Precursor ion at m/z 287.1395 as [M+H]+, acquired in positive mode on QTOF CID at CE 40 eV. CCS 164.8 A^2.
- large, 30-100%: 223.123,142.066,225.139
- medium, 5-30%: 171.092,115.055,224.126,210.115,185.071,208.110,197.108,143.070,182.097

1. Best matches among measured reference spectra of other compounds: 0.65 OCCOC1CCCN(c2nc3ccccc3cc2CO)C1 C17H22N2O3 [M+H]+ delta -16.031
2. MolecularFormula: C16H18N2O3
3. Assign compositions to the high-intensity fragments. 225.139 C15H17N2+; 223.123 C15H15N2+; 142.066 C10H8N+
4. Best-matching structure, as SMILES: c1cccc2nc(N3CCC(C)(C(=O)O)C3)c(CO)cc12
